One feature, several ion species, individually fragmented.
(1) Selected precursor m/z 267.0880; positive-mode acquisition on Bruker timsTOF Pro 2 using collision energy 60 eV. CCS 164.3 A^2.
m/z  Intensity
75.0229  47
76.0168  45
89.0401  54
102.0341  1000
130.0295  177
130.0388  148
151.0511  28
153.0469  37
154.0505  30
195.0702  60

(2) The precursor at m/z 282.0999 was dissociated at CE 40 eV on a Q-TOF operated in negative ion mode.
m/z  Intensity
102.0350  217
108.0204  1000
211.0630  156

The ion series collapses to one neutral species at 283.1073 from 267.0880 as [M+H-NH3]+; 283.1072 from 282.0999 as [M-H]-.
- Best-fit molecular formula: C14H13N5O2
- Major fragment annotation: from the [M-H]- precursor, 211.0630 C11H7N4O-; 108.0204 C4H2N3O-; 102.0350 C7H4N-
- Structure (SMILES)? N#Cc1ccc(C(=O)Nc2ccn(CCC(N)=O)n2)cc1
